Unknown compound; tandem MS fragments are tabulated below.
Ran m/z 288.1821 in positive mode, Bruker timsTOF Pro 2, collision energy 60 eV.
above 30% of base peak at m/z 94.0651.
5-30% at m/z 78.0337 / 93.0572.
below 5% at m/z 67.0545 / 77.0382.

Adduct [M+H]+ -> M = 288.1821 - 1.0073 = 287.1748 Da
My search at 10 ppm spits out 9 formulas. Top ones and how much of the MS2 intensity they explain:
C15H21N5O +0.7 ppm, 100%
C15H29NS2 +2.4 ppm, 90%
C12H22FN5O2 -3.2 ppm, 100%
C13H26N3O2P -5.0 ppm, 100%
C14H25NO5 +5.4 ppm, 90%
Fragment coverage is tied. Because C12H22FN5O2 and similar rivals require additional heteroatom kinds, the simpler C15H21N5O is chosen (+0.7 ppm; RDBE 8).
Fragments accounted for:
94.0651 C6H8N+, loss of C9H14N4O
93.0572 C6H7N+, loss of C9H15N4O
78.0337 C5H4N+, loss of C10H18N4O
67.0545 C5H7+, loss of C10H15N5O
What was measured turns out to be Cn1ccc(CNC2CCCN(c3ncc[nH]c3=O)C2)c1, i.e. C15H21N5O.
